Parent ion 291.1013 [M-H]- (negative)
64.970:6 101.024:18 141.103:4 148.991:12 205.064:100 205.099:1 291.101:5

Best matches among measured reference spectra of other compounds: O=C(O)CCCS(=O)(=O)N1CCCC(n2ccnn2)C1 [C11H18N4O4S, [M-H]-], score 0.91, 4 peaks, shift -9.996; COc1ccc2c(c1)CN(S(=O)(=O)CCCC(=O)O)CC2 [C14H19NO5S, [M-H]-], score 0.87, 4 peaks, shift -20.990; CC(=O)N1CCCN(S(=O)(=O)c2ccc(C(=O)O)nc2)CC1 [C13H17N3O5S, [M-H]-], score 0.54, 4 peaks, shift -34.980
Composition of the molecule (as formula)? C11H20N2O5S
Identify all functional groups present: carboxylic acid; amide; sulfonamide
Identify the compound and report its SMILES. CC(=O)N1CCCN(S(=O)(=O)CCCC(=O)O)CC1
Instrument: Orbitrap ID-X
Which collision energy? 20% (normalized)
